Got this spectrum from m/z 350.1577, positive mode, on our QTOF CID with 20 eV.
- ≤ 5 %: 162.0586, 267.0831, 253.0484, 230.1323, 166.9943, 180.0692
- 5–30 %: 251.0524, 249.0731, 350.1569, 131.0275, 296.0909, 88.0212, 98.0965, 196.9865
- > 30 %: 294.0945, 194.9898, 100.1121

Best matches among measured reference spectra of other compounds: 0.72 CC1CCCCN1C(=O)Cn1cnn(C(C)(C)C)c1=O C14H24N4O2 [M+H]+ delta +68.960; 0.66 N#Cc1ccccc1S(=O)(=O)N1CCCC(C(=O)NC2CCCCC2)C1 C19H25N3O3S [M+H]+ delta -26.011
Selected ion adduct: [M+H]+
So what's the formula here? C14H27N3O3S2
Substructures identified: amide, sulfonamide, thioether, piperidine
Report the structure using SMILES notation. CC1CCCN(S(=O)(=O)N2CSCC2C(=O)NC(C)(C)C)C1
